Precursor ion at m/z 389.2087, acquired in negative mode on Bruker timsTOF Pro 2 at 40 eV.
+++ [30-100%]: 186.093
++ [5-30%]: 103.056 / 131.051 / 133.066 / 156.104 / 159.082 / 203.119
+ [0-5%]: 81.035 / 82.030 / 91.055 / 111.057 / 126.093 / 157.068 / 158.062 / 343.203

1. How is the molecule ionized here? [M+HCOO]-
2. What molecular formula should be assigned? C20H28N2O3
3. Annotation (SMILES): O=C(CCC1CCCCO1)NC(Cc1ccccc1)C(=O)NC1CC1
